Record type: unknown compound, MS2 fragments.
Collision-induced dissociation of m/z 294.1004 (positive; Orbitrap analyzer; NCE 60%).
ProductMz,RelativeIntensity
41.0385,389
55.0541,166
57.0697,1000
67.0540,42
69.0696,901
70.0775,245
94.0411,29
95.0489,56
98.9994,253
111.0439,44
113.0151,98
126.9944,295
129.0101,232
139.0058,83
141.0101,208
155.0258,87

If [M+H]+ is correct, the neutral compound is 294.1004 - 1.0073 = 293.0931 Da.
Elemental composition C14H16ClN3O2 (+0.1 ppm, RDBE 8), picked from 17 formulas within 5 ppm.
Here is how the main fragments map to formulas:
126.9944 C6H4ClO+, loss of C8H13N3O
98.9994 C5H4Cl+, loss of C9H13N3O2
69.0696 C5H9+, loss of C9H8ClN3O2
57.0697 C4H9+, loss of C10H8ClN3O2; butyl cation
41.0385 C3H5+, loss of C11H12ClN3O2
Cleavage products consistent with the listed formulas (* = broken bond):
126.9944 *Oc1ccc(Cl)cc1
57.0697 *C(C)(C)C
Conclusion: triadimefon, C14H16ClN3O2, CC(C)(C)C(=O)C(Oc1ccc(Cl)cc1)n1cncn1.
